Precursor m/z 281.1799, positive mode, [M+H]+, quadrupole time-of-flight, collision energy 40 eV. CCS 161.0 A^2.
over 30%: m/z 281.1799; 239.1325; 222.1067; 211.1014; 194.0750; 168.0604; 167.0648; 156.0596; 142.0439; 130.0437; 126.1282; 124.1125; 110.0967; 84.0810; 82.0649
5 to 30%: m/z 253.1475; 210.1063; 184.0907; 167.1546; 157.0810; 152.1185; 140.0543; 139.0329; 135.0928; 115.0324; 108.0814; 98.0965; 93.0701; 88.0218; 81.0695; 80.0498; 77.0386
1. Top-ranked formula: C14H24N4S
2. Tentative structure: CCc1nsc(N2CCC3CCC(C2)N3C(C)C)n1
3. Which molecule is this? 3-(3-ethyl-1,2,4-thiadiazol-5-yl)-9-(propan-2-yl)-3,9-diazabicyclo[4.2.1]nonane
